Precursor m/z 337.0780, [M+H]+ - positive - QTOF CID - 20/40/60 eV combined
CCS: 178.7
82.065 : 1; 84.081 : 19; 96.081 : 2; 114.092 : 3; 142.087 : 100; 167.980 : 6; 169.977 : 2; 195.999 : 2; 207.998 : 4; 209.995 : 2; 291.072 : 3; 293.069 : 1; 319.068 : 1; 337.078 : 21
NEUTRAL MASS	336.0699
CANDIDATE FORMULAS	C13H12N4O7 (+0.4 ppm), C11H20ClF3N2S2 (-0.4 ppm), C16H17ClN2O2S (+2.4 ppm), C14H10F6N2O (+2.9 ppm), C9H11F3N8OS (-6.4 ppm); 112 CHNOPSFCl formulas within 10 ppm
FORMULA	C16H17ClN2O2S
PRECURSOR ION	C16H18ClN2O2S+
SMILES	c1c(Cl)cccc1-c1csc(CN2CCC(C)(C(=O)O)C2)n1
